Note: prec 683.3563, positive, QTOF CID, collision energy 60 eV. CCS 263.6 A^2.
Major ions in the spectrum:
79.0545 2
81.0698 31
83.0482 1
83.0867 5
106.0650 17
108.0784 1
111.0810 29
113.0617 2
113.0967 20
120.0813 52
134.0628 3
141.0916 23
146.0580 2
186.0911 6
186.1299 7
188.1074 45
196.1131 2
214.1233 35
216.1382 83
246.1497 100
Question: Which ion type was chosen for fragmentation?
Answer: [2M+H]+
Question: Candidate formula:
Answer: C19H23N3O3
Question: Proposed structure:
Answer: COCCC1(C(=O)Nc2cccc(Cn3cccnc3=O)c2)CCC1
